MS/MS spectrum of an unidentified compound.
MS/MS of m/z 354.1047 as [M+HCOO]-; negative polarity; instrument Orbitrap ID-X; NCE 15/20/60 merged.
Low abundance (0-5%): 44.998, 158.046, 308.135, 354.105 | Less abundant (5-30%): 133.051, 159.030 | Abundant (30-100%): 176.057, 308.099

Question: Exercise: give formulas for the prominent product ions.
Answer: 308.099 C12H14N5O5-, 133.051 C5H9O4-
Question: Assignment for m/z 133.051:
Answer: C5H9O4-
Question: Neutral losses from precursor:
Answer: CH2O2 (formic acid from the adduct) to 308.099
Question: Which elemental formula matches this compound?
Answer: C12H15N5O5
Question: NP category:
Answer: Carbohydrates > Nucleosides
Question: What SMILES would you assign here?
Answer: NC(=O)c1cn(C2OC(CO)C(O)C2O)c2ncnc(N)c12
Question: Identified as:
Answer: sangivamycin
